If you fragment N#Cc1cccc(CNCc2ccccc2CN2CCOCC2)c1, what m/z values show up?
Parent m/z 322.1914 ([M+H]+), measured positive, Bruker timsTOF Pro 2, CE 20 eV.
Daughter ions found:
105.0699 80 C8H9+
190.1235 999 C12H16NO+
235.1237 461 C16H15N2+
322.1917 353 C20H24N3O+
